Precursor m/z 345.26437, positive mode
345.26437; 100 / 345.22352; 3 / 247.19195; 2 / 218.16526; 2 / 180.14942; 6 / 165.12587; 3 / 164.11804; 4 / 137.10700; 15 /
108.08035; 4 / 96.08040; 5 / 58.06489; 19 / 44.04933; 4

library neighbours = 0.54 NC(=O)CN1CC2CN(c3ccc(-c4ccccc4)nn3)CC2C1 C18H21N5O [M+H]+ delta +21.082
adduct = [M+H]+
neutral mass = 344.2576
candidate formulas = C20H40S2 (-0.1 ppm), C20H32N4O (-1.5 ppm), C15H32F4N4 (+2.3 ppm), C13H29FN10 (+3.0 ppm); 7 CHNOPSFCl formulas within 5 ppm
formula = C20H32N4O
precursor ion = C20H33N4O+
smiles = CC(C)(C)c1ccc(N2CC3CN(CC4CCCOC4)CC3C2)nn1
instrument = Orbitrap ID-X
collision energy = merged NCE 20/60
